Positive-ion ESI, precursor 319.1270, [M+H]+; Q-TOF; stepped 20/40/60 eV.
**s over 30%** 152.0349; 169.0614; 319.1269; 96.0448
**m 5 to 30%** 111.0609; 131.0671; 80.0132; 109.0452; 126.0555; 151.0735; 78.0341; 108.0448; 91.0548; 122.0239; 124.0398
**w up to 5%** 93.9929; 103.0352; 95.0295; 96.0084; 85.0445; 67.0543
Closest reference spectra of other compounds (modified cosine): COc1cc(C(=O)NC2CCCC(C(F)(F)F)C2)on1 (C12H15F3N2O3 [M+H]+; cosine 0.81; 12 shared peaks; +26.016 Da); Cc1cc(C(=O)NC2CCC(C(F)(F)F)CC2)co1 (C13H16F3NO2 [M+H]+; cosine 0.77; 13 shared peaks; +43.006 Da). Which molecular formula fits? C14H17F3N2O3. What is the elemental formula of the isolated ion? C14H18F3N2O3+. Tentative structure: O=C(NC1CCCC(C(F)(F)F)C1)c1noc2c1COCC2.
